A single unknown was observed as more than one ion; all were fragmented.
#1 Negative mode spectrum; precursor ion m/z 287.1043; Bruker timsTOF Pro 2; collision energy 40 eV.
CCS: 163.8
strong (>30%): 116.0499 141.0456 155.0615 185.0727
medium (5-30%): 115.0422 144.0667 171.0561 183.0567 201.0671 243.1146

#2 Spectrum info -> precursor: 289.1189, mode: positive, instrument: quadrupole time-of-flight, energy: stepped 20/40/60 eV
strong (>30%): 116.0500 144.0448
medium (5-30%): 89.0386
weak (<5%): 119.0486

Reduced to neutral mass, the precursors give 288.1116 from 287.1043 as [M-H]-; 288.1116 from 289.1189 as [M+H]+.
1. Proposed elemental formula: C15H16N2O4
2. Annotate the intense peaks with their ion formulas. from the [M-H]- precursor, 201.0671 C11H9N2O2-; 185.0727 C11H9N2O-; 155.0615 C10H7N2-; 141.0456 C9H5N2-; 116.0499 C8H6N-
3. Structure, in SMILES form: O=C(O)CC1COCCN1C(=O)c1cccc2[nH]ccc12
4. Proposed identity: 2-[4-(1H-indole-4-carbonyl)morpholin-3-yl]acetic acid
